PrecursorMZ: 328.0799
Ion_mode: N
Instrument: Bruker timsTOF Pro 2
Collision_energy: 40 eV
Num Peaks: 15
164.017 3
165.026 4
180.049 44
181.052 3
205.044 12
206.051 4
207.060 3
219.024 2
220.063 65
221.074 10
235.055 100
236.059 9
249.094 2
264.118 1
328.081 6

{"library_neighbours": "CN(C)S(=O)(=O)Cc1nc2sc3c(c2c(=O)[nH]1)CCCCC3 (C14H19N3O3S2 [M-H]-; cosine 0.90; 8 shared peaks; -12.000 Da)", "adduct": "[M-H]-", "neutral_mass": "329.0868", "formula": "C13H19N3O3S2", "smiles": "CN(C)S(=O)(=O)Cc1nc2sc(C(C)(C)C)cc2c(=O)[nH]1"}
